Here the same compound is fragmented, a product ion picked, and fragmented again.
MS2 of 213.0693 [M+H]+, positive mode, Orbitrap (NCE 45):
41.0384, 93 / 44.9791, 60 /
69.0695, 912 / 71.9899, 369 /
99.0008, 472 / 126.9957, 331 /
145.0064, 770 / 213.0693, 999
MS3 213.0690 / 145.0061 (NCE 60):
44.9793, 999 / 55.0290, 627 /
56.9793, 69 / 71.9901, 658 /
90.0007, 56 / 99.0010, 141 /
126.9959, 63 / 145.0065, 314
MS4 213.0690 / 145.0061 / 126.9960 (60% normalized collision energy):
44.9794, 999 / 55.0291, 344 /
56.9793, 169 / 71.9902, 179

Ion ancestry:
C9H13N2O2S+, minus C5H8 gives C4H5N2O2S+, minus H2O gives C4H3N2OS+
Formula	C9H12N2O2S
Smiles	O=C(O)c1csc(NC2CCCC2)n1
